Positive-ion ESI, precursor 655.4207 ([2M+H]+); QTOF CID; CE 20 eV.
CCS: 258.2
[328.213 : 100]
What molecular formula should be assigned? C18H25N5O
Major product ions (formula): 328.213 C18H26N5O+
